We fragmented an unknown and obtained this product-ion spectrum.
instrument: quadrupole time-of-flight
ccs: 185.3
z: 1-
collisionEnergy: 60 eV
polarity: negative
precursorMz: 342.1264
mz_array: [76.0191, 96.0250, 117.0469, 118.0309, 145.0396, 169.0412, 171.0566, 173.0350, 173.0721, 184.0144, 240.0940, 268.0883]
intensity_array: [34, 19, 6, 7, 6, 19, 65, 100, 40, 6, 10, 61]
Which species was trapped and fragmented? [M-H]-
Monoisotopic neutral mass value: 343.1332
Annotated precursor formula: C18H17FN3O3-
Major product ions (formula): 173.0721 C10H9N2O-; 171.0566 C10H7N2O-; 169.0412 C10H5N2O-; 96.0250 C5H3FN-; 76.0191 C5H2N-
m/z 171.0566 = C10H7N2O-
What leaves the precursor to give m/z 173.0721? C8H8FNO2
From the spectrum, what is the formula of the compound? C18H18FN3O3
What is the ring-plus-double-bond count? 11
Q: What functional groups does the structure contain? amide; methoxy; benzene ring; pyridine; aryl fluoride
Structure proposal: C1CCc2ccc(NC(=O)c3ccc(F)cn3)cc2N1C(=O)COC
